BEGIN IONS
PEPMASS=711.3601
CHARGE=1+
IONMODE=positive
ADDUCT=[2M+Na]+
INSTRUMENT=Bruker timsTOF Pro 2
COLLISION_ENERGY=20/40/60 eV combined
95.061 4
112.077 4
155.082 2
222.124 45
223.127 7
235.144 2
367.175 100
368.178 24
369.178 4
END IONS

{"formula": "C18H24N4O3", "groups": "tertiary amine; morpholine", "smiles": "CC1OCCN(Cc2noc3c2CCCC3)C1c1nc(C2CC2)no1"}
